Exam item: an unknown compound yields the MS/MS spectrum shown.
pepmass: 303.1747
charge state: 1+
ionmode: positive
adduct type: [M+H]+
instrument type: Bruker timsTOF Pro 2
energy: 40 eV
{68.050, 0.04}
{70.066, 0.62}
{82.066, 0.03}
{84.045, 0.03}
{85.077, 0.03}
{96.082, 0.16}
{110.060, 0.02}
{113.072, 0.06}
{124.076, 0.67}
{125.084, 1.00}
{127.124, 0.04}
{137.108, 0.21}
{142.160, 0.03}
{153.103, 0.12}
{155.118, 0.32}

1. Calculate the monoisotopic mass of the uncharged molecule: 302.1664
2. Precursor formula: C14H27N2O3S+
3. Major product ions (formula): 155.118 C8H15N2O+; 153.103 C8H13N2O+; 137.108 C8H13N2+; 125.084 C7H11NO+; 124.076 C7H10NO+; 113.072 C5H9N2O+; 96.082 C6H10N+; 70.066 C4H8N+
4. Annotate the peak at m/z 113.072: C5H9N2O+
5. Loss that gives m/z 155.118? C6H12O2S
6. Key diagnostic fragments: 70.066 = pyrrolinium (proline/pyrrolidine immonium)
7. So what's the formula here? C14H26N2O3S
8. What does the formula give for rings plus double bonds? 3
9. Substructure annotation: lactam, sulfonamide
10. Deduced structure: C=CCN1CCC(N(C)S(=O)(=O)CCC(C)(C)C)C1=O
11. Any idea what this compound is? N,3,3-trimethyl-N-[2-oxo-1-(prop-2-en-1-yl)pyrrolidin-3-yl]butane-1-sulfonamide
